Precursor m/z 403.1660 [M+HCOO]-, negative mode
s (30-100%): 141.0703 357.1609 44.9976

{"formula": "C23H22N2O2", "fragments": "357.1609 C23H21N2O2-; 141.0703 C11H9-", "rdbe": "14", "smiles": "O=C(Cc1cccc2ccccc12)Nc1cccc(N2CCCCC2=O)c1", "instrument": "Orbitrap ID-X", "collision_energy": "stepped or merged NCE 15/20/60"}
